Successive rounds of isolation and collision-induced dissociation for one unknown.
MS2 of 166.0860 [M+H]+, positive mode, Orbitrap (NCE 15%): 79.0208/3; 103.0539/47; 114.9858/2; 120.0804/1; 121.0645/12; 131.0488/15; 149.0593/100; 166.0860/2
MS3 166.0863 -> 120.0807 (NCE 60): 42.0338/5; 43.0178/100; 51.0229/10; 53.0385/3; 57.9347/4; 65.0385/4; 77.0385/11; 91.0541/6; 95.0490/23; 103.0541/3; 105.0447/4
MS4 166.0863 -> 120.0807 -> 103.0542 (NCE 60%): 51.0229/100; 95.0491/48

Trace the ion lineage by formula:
C9H12NO2+ -(CH2O2)-> C8H10N+ -(H3N)-> C8H7+
1. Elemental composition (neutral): C9H11NO2
2. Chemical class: Organic acids and derivatives > Carboxylic acids and derivatives
3. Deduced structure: CC(N)(C(=O)O)c1ccccc1
